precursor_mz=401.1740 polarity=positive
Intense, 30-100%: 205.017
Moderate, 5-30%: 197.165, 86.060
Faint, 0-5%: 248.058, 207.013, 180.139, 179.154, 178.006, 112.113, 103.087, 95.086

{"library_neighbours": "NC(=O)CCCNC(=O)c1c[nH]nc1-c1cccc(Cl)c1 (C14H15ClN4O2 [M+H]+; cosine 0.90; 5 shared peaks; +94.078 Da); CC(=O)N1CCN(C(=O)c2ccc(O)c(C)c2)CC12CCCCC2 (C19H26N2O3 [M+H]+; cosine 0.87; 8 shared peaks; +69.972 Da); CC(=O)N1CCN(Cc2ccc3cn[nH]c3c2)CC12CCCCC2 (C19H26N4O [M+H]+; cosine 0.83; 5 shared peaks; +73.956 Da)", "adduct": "[M+H]+", "formula": "C21H25ClN4O2", "name": "1-{4-[3-(3-chlorophenyl)-1H-pyrazole-4-carbonyl]-1,4-diazaspiro[5.5]undecan-1-yl}ethan-1-one", "smiles": "C1CN(C(=O)c2c[nH]nc2-c2cccc(Cl)c2)CC2(CCCCC2)N1C(C)=O", "instrument": "Bruker timsTOF Pro 2", "collision_energy": "40 eV", "ccs": "193.0"}
